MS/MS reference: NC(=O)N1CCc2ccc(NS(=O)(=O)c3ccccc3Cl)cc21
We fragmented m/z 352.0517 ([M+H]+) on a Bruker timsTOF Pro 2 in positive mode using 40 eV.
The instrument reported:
335.0259 59
177.0894 43
174.9619 94
160.0632 302
159.0560 546
141.0453 67
139.0058 48
133.0766 999
133.0515 159
132.0682 74
132.0447 308
131.0608 280
116.0498 118
110.9999 250
106.0652 362
104.0496 53
Collision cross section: 176.9
